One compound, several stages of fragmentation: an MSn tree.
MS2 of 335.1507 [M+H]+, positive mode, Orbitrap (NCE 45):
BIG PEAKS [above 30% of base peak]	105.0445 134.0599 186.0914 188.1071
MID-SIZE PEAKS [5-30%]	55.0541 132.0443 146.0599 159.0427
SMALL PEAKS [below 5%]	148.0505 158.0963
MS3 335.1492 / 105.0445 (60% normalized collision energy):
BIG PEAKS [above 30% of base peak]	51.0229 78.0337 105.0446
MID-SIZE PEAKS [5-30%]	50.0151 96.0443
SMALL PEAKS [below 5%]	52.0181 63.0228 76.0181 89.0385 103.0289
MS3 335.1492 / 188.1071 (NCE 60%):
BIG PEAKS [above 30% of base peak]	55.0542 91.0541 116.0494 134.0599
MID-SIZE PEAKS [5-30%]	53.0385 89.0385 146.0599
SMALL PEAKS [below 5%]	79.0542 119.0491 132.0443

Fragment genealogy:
C19H19N4O2+, minus C13H14N2O2 gives C6H5N2+
C19H19N4O2+, minus C7H5N3O gives C12H14NO+
Q: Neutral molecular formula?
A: C19H18N4O2
Q: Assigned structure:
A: CC(C)C(c1nc(-c2cccnc2)no1)N1Cc2ccccc2C1=O
